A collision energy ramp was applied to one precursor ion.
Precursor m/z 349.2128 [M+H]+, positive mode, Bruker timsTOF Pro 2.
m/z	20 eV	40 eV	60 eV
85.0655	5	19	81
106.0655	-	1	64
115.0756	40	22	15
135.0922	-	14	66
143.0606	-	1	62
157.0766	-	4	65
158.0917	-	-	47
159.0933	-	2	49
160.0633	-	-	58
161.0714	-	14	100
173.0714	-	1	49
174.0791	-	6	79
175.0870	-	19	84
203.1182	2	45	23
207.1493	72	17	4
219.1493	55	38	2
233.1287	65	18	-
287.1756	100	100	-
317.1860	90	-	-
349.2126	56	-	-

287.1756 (C17H23N2O2+) is most intense at low collision energy but is overtaken by 161.0714 (C9H9N2O+) at high collision energy.
FORMULA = C19H28N2O4
SMILES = COC1(C(=O)Nc2cc(NC(=O)C(C)(C)C)ccc2C)CCOCC1
